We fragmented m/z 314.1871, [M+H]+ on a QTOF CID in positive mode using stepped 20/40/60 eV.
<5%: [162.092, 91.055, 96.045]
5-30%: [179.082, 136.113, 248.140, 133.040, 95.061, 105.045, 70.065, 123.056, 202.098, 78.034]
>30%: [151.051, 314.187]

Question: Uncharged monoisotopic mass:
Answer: 313.1790
Question: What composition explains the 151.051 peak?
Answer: C7H7N2O2+
Question: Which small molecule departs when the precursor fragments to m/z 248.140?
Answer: C5H6
Question: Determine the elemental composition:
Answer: C18H23N3O2
Question: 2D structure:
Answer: CCOc1ncc(C)cc1NC(=O)N1CC2C3C=CC(C3)C2C1
